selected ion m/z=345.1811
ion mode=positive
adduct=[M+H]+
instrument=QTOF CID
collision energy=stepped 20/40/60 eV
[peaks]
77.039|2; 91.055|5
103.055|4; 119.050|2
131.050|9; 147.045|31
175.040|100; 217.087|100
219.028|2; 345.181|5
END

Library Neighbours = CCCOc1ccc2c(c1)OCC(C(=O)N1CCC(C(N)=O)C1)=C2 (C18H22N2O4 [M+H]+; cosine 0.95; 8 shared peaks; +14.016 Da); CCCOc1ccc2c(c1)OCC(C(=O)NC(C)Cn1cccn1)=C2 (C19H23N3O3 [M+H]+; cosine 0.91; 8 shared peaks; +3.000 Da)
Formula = C19H24N2O4
Diagnostic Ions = 147.045 = coumaroyl acylium, 91.055 = benzyl/tropylium
Smiles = CCCOc1ccc2c(c1)OCC(C(=O)N1CCCC(C(N)=O)C1)=C2
